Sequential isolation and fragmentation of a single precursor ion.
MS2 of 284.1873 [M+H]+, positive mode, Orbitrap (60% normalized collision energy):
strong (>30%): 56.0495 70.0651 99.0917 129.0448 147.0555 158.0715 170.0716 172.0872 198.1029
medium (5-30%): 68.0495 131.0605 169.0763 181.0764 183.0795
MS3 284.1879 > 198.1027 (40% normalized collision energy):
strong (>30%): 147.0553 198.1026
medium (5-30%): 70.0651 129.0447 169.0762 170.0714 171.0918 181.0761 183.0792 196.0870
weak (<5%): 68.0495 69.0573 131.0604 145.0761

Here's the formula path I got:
C16H22N5+ -(C4H10N2)-> C12H12N3+
Formula	C16H21N5
Smiles	c1ccc2nc(N3CCC(N4CCNCC4)C3)cnc2c1
